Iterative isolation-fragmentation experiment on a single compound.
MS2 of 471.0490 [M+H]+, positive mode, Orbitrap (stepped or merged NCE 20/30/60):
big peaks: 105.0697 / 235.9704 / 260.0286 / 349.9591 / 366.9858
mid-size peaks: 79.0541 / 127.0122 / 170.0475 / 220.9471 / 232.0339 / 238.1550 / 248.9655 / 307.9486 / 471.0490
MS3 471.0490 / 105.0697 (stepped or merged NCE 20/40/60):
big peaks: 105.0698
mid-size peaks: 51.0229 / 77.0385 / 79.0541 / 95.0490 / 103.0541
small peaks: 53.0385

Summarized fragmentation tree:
C21H20BrN4O2S+, minus C13H11BrN4O2S gives C8H9+
What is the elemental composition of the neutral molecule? C21H19BrN4O2S
Identify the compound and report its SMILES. CC(NC(=O)CSc1nnc(-c2cc3cc(Br)ccc3o2)n1C)c1ccccc1
